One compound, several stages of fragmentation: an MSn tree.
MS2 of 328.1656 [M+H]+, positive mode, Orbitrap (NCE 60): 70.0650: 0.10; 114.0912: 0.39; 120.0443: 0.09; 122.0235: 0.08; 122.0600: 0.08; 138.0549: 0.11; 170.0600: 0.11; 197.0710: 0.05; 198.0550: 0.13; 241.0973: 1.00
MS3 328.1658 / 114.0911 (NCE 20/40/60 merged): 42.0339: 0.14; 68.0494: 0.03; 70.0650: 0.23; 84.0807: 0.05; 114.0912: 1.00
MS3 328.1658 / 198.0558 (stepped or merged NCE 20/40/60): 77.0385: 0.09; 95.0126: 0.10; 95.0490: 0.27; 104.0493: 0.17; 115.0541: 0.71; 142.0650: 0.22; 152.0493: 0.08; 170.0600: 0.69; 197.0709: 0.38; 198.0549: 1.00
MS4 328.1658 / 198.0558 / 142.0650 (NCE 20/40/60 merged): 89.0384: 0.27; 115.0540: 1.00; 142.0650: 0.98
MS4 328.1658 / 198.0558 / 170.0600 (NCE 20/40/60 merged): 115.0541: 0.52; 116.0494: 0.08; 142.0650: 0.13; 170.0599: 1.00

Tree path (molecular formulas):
C18H22N3O3+, minus C12H10N2O2 gives C6H12NO+
C18H22N3O3+, minus C6H14N2O gives C12H8NO2+, minus C2O2 gives C10H8N+
C18H22N3O3+, minus C6H14N2O gives C12H8NO2+, minus CO gives C11H8NO+
Q: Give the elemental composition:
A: C18H21N3O3
Q: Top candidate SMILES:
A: O=C(Nc1ccccc1)c1ccc(=O)n(CCN2CCOCC2)c1
Q: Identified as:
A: 1-[2-(MORPHOLIN-4-YL)ETHYL]-6-OXO-N-PHENYL-1,6-DIHYDROPYRIDINE-3-CARBOXAMIDE
